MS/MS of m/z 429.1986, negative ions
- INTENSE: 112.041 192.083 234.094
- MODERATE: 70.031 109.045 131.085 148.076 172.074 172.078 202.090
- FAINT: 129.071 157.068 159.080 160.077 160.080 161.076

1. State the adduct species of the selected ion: [M-H]-
2. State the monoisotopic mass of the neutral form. 430.2057
3. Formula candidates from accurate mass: C27H27FN2O2 (+0.5 ppm), C21H38Cl2F2S (+4.5 ppm), C23H23FN8 (+6.8 ppm); 130 CHNOPSFCl formulas within 10 ppm
4. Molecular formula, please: C27H27FN2O2
5. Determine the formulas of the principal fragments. 234.094 C13H13FNO2-, 192.083 C11H11FNO-, 172.074 C11H10NO-, 148.076 C9H10NO-, 131.085 C10H11-, 112.041 C5H6NO2-, 109.045 C7H6F-, 70.031 C3H4NO-
6. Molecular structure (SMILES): O=C(NCCc1ccc(F)cc1)C1CCC(=O)N(Cc2ccccc2)C1c1ccccc1
7. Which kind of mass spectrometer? Bruker timsTOF Pro 2
8. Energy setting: 40 eV
9. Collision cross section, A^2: 205.9
